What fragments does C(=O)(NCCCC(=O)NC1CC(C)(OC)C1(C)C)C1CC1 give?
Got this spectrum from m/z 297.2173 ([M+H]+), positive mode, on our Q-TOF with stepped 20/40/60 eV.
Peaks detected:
dominant [over 30%]: m/z 69.0338 [C4H5O+]; 86.0603 [C4H8NO+]; 95.0862 [C7H11+]; 127.1126 [C8H15O+]; 154.0873 [C8H12NO2+]; 211.1808 [C12H23N2O+]; 212.1655 [C12H22NO2+]; 297.2173 [C16H29N2O3+]
intermediate [5 to 30%]: m/z 67.0546 [C5H7+]; 93.0706 [C7H9+]; 112.1129 [C7H14N+]; 265.1919 [C15H25N2O2+]
CCS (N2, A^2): 179.6
